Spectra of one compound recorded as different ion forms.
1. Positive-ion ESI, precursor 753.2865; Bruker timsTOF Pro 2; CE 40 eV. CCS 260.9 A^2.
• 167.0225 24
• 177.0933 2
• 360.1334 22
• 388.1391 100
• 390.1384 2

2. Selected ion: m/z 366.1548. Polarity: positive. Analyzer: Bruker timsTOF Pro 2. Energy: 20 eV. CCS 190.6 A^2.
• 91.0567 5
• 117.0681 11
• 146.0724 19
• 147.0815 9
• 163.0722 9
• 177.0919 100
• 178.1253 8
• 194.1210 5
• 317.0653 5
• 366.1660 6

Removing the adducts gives 365.1486 from 753.2865 as [2M+Na]+; 365.1475 from 366.1548 as [M+H]+.
1. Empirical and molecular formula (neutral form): C19H19N5O3
2. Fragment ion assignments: from the [2M+Na]+ precursor, 388.1391 C19H19N5NaO3+
3. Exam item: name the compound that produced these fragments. 6,7-dimethoxy-2-[2-(1H-1,2,3,4-tetrazol-1-yl)benzoyl]-1,2,3,4-tetrahydroisoquinoline
4. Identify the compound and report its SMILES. COc1cc2c(cc1OC)CN(C(=O)c1ccccc1-n1cnnn1)CC2
